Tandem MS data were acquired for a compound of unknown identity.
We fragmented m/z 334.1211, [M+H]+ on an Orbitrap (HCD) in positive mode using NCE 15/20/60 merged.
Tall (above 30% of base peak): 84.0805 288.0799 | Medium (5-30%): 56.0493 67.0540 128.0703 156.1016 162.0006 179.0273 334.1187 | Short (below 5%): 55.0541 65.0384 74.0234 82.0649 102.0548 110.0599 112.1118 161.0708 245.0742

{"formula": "C16H19N3O3S", "smiles": "CCOC(=O)N1CCC(n2c(=S)[nH]c3ccccc3c2=O)CC1"}
